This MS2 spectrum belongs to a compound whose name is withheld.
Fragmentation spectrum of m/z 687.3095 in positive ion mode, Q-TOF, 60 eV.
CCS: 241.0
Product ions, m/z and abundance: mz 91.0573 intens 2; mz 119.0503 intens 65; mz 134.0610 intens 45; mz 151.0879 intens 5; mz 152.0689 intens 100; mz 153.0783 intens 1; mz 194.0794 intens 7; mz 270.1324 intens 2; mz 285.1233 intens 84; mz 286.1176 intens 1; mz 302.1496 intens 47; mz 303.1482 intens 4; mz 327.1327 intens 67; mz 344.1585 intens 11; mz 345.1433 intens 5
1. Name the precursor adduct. [2M+H]+
2. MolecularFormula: C16H20F3N3O2
3. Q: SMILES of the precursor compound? CC(=O)N1CC(NCc2cccc(C(N)=O)c2)CCC1C(F)(F)F
